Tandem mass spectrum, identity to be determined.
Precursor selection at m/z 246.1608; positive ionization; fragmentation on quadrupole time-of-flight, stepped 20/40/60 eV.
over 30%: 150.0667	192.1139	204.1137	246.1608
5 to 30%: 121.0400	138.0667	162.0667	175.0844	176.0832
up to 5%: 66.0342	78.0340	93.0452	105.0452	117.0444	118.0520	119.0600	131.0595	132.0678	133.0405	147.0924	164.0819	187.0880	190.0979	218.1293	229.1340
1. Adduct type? [M+H]+
2. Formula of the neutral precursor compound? C14H19N3O
3. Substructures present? amide; aniline nitrogen; pyridine
4. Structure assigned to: 2-[bis(cyclopropylmethyl)amino]pyridine-4-carboxamide
5. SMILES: NC(=O)c1ccnc(N(CC2CC2)CC2CC2)c1
